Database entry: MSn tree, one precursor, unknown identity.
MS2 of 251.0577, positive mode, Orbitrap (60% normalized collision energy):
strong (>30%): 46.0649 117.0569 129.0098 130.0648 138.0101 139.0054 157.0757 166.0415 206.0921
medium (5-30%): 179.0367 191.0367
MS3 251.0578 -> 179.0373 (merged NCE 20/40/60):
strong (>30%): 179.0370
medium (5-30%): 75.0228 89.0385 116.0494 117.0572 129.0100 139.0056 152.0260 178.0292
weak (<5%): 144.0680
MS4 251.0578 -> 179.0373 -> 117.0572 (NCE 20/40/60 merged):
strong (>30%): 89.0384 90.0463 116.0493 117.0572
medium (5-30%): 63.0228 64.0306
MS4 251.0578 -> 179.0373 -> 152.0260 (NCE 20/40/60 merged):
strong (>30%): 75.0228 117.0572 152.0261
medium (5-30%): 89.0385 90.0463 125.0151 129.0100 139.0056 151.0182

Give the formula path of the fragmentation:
C12H12ClN2O2+ -(C3H4O2)-> C9H8ClN2+ -(CHN)-> C8H7ClN+
ADDUCT	[M+H]+
FORMULA	C12H11ClN2O2
SMILES	C(C)c1c(C(=O)O)cnn1-c1ccccc1Cl
